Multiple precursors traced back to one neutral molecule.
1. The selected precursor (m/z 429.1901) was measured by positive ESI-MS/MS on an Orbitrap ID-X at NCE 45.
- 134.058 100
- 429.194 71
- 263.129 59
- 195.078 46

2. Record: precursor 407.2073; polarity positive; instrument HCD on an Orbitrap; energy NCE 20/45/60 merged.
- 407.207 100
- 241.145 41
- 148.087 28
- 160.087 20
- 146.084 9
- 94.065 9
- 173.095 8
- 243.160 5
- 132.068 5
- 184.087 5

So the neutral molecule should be 406.2009 from 429.1901 as [M+Na]+, 406.2000 from 407.2073 as [M+H]+.
Question: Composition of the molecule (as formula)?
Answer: C23H26N4O3
Question: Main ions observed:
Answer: from the [M+H]+ precursor, 241.145 C14H17N4+, 173.095 C10H11N3+, 160.087 C9H10N3+, 148.087 C8H10N3+, 94.065 C6H8N+
Question: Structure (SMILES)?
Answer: COc1ccccc1OCC(=O)N1CC2CN(c3nc4ccccc4n3C)CC2C1
